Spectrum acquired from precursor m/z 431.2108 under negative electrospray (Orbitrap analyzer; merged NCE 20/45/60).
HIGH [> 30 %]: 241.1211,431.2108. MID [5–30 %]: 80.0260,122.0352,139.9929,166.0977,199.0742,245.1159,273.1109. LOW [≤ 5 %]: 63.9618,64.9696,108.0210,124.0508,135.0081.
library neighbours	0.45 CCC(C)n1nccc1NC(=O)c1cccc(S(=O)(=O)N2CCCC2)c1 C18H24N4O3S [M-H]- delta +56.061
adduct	[M-H]-
formula	C22H32N4O3S
fragments	199.0742 C11H9N3O-; 166.0977 C8H12N3O-; 122.0352 C5H4N3O-
smiles	CCN(C1CCCCC1)S(=O)(=O)c1ccc(C(=O)Nc2cc(C)nn2C(C)C)cc1
